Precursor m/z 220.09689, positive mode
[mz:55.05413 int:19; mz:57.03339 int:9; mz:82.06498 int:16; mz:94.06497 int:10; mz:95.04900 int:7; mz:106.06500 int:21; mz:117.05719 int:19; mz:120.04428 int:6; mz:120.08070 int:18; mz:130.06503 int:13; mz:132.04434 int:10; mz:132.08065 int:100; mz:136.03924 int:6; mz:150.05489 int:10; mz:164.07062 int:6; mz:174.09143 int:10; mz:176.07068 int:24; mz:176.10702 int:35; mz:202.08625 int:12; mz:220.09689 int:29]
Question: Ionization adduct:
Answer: [M+H]+
Question: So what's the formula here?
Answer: C12H13NO3
Question: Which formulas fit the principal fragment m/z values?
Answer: 176.10702 C11H14NO+; 176.07068 C10H10NO2+; 132.08065 C9H10N+; 120.08070 C8H10N+; 117.05719 C8H7N+; 106.06500 C7H8N+; 82.06498 C5H8N+; 55.05413 C4H7+
Question: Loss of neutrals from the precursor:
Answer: CO2 (carbon dioxide) to 176.10702
Question: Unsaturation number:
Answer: 7
Question: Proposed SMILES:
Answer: O=C(O)c1ccc(N2CCCCC2=O)cc1
Question: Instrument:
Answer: Orbitrap ID-X
Question: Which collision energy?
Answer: 45% (normalized)
